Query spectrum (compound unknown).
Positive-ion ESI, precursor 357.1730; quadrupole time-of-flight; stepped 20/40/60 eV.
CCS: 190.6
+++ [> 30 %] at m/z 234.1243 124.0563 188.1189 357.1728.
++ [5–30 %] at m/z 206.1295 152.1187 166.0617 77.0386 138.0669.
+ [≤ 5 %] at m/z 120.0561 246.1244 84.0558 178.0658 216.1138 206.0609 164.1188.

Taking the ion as [M+H]+, the neutral mass is 357.1730 - 1.0073 = 356.1657 Da.
62 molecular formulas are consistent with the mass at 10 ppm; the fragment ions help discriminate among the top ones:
C18H28O5S -0.1 ppm, 100%
C12H21FN10S +0.5 ppm, 100%
C16H22F2N4O3 -0.8 ppm, 100%
C19H21FN4O2 +2.4 ppm, 100%
C12H18F2N10O +6.8 ppm, 100%
Coverage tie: C19H21FN4O2 and C18H28O5S. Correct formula C19H21FN4O2, mass error +2.4 ppm, RDBE 11.
Working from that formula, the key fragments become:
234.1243 C12H16N3O2+, loss of C7H6FN
166.0617 C7H8N3O2+, loss of C12H14FN
152.1187 C8H14N3+, loss of C11H8FNO2
124.0563 C7H7FN+, loss of C12H15N3O2
77.0386 C6H5+, loss of C13H17FN4O2; phenyl
Fragmentation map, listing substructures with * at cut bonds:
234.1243 *C(=O)CC(*)C(=O)Nc1cc(C2CCCC2)[nH]n1
152.1187 *Nc1cc(C2CCCC2)[nH]n1
124.0563 *CN(*)c1ccccc1F
77.0386 *c1ccccc1*
So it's O=C(Nc1cc(C2CCCC2)[nH]n1)C1CC(=O)N(c2ccccc2F)C1, which fits C19H21FN4O2.
